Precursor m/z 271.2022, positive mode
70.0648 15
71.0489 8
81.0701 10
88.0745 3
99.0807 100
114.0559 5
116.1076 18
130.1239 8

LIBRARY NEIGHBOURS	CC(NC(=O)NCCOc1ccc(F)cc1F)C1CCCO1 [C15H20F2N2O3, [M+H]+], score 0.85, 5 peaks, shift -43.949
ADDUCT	[M+H]+
NEUTRAL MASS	270.1943
CANDIDATE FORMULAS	C14H26N2O3 (+2.1 ppm), C12H23FN6 (-7.0 ppm), C7H23FN8O2 (+7.9 ppm), C14H26F4 (-7.9 ppm)
FORMULA	C14H26N2O3
FRAGMENTS	116.1076 C6H14NO+, 99.0807 C6H11O+, 70.0648 C4H8N+
GROUPS	urea
SMILES	CC(C)OC1CC(NC(=O)NC2(C)CCCOC2)C1
INSTRUMENT	Bruker timsTOF Pro 2
COLLISION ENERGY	40 eV
CCS	165.0
